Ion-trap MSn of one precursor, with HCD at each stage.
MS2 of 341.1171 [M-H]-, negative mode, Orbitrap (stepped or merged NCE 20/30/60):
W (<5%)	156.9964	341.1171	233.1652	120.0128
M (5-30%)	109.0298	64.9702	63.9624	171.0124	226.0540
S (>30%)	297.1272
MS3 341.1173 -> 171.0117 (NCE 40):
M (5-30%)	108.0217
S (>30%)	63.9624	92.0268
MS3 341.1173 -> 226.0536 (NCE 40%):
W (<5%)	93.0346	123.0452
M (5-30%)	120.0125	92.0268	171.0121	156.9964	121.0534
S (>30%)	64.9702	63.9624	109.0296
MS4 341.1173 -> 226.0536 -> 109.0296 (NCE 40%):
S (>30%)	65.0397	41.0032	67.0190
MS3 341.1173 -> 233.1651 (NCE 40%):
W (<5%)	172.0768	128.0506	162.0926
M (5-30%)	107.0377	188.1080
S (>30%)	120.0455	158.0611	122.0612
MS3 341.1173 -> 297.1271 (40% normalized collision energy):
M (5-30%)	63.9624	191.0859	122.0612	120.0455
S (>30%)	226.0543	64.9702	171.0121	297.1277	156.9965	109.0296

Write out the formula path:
C15H21N2O5S- -(C8H14N2O2)-> C7H7O3S-
C15H21N2O5S- -(C5H9NO2)-> C10H12NO3S- -(C4H7NOS)-> C6H5O2-
C15H21N2O5S- -(CO2)-> C14H21N2O3S-
Formula: C15H22N2O5S
Smiles: COc1ccc(C(=O)O)c(S(=O)(=O)NCC2CC(N(C)C)C2)c1
